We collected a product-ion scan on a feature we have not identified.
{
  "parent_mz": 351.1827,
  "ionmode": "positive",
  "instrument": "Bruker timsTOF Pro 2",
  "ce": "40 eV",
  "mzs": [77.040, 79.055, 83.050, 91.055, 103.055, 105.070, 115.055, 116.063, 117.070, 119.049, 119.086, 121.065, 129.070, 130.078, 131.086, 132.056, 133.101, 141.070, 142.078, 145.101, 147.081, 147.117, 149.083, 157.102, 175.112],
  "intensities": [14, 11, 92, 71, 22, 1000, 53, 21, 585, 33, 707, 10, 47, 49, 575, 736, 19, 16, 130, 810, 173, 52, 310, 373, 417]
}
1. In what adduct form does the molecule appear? [M+H]+
2. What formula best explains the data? C20H22N4O2
3. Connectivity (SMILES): O1CCC(C(=O)NCc2nc3cccnc3[nH]2)(c2ccc(C)cc2)CC1
